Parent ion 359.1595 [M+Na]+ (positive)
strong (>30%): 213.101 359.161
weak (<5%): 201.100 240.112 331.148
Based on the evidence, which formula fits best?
C18H20N6O
PRECURSOR_FORMULA:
C18H20N6NaO+
Note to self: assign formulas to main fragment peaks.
213.101 C11H14N2NaO+
What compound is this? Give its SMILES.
c1(NCc2nnnn2-c2ccccc2)ccccc1CC(=O)N(C)C
MS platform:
Bruker timsTOF Pro 2
Which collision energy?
20 eV
Collision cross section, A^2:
186.7
